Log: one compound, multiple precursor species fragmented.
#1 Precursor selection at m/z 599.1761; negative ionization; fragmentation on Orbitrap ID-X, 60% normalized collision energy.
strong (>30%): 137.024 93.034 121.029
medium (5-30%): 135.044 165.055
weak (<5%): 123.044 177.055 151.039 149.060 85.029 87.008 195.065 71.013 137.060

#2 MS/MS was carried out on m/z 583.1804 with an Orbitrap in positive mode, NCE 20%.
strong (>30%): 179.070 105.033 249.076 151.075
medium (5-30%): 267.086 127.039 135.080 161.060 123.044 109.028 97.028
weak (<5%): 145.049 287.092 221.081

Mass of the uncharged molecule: 600.1834 from 599.1761 as [M-H]-; 600.1837 from 583.1804 as [M+H-H2O]+.
Question: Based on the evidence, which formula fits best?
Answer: C30H32O13
Question: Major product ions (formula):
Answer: from the [M-H]- precursor, 165.055 C9H9O3-, 137.024 C7H5O3-, 135.044 C8H7O2-, 121.029 C7H5O2-, 93.034 C6H5O-
Question: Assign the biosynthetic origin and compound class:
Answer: Terpenoids / Monoterpenoids / Pinane monoterpenoids
Question: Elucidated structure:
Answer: CC12CC3(O)OC(O1)C1(COC(=O)c4ccc(O)cc4)C3CC21OC1OC(COC(=O)c2ccccc2)C(O)C(O)C1O
Question: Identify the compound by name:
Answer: Benzoyloxypaeoniflorin
